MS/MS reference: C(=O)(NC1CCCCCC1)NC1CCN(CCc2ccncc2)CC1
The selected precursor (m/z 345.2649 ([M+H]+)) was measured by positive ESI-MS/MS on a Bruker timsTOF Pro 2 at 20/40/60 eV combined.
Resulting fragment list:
70.0662 9 C4H8N+
106.0658 4 C7H8N+
113.1081 13 C6H13N2+
139.0875 5 C7H11N2O+
189.1396 3 C12H17N2+
209.1659 2 C12H21N2O+
232.1456 19 C13H18N3O+
252.2087 100 C14H26N3O+
345.2663 24 C20H33N4O+
Collision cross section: 185.7
